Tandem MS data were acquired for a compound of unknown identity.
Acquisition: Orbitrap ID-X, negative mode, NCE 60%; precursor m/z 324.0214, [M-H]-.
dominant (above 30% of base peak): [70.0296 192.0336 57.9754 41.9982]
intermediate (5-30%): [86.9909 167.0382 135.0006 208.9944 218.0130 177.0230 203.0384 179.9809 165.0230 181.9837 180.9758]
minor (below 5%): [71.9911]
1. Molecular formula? C13H12ClN3O3S
2. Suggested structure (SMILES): CC(=NNC1=NC(=O)C(CC(=O)O)S1)c1ccc(Cl)cc1
